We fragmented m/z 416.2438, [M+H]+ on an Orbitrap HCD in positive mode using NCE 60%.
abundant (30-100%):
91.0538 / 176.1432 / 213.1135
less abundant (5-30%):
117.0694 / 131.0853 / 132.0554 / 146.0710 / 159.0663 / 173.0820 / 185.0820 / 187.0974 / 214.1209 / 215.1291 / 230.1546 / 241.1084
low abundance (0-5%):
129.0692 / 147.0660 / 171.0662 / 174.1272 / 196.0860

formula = C25H29N5O
diagnostic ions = 91.0538 = benzyl/tropylium
smiles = c1(CC2CCN(C(=O)C3CCCN(c4cnc5nccnc5c4)C3)CC2)ccccc1
name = 3-(4-BENZYLPIPERIDINE-1-CARBONYL)-1-{PYRIDO[2,3-B]PYRAZIN-7-YL}PIPERIDINE
